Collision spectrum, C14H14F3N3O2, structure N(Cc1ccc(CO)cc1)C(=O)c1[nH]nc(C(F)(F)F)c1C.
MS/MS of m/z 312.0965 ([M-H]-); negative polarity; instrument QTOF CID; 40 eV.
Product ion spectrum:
64.0077  3
68.9964  9 (CF3-)
76.0016  12
77.0151  2 (C4HN2-)
79.0307  77 (C4H3N2-)
89.0149  7 (C5HN2-)
109.0219  21
129.0272  82 (C5H3F2N2-)
149.0332  100 (C5H4F3N2-)
